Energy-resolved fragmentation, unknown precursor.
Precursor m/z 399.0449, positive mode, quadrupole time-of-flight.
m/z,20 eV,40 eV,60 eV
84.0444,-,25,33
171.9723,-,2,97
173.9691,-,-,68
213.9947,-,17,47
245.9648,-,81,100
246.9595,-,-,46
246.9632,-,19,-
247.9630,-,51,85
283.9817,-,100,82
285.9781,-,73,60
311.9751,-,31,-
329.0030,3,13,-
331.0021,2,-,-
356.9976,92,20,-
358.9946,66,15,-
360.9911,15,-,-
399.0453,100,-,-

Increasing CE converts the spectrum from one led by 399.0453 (C16H17Cl2N4O2S+) to one led by 245.9648 (C8H6Cl2N3S+).
Q: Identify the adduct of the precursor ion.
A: [M+H]+
Q: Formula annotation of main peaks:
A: 356.9976 C13H11Cl2N4O2S+; 329.0030 C12H11Cl2N4OS+; 311.9751 C12H8Cl2N3OS+; 283.9817 C11H8Cl2N3S+; 245.9648 C8H6Cl2N3S+; 84.0444 C4H6NO+
Q: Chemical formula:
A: C16H16Cl2N4O2S
Q: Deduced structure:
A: CC(C)n1c(SC2CCC(=O)NC2=O)nnc1-c1ccc(Cl)cc1Cl
